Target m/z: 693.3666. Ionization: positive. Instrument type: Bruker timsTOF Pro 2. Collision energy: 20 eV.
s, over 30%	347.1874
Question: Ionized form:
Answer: [2M+H]+
Question: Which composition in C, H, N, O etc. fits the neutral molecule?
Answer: C21H22N4O
Question: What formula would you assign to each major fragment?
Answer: 347.1874 C21H23N4O+
Question: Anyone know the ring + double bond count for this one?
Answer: 13
